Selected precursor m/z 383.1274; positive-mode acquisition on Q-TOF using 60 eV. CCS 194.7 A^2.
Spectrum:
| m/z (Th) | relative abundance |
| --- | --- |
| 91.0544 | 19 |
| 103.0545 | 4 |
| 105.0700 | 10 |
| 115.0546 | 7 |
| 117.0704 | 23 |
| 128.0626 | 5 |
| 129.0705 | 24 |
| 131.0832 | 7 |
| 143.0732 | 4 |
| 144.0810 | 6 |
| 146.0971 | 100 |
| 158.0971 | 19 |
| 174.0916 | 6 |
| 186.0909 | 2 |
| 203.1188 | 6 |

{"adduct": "[M+H]+", "neutral_mass": "382.1197", "precursor_ion": "C20H20ClN4O2+", "fragments": "146.0971 C10H12N+; 129.0705 C10H9+; 117.0704 C9H9+", "formula": "C20H19ClN4O2", "rdbe": "13", "smiles": "NC(=O)C1(c2ccccc2)CCN(Cc2nc(-c3cccc(Cl)c3)no2)C1", "name": "1-{[3-(3-chlorophenyl)-1,2,4-oxadiazol-5-yl]methyl}-3-phenylpyrrolidine-3-carboxamide"}
